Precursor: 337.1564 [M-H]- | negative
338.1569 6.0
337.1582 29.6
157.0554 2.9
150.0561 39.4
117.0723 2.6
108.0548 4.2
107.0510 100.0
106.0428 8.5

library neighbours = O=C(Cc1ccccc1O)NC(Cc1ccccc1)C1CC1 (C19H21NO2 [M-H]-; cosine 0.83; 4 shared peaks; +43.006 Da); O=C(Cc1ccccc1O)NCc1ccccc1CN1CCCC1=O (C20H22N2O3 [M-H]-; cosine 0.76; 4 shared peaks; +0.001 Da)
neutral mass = 338.1630
formula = C20H22N2O3
rdbe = 11
smiles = Cc1c(O)cccc1C(=O)NCC1CC(=O)N(C)C1c1ccccc1
instrument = Bruker timsTOF Pro 2
collision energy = 40 eV
ccs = 186.8
